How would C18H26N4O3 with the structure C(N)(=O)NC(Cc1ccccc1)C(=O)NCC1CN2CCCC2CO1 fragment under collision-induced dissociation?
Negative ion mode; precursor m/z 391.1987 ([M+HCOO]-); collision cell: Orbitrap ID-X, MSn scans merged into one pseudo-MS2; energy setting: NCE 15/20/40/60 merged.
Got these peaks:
# s (>30%)
44.998,302.187 [C17H24N3O2-],345.193 [C18H25N4O3-]
# m (5-30%)
41.998 [CNO-],91.055 [C7H7-],210.124 [C10H16N3O2-],285.161 [C17H21N2O2-],391.199
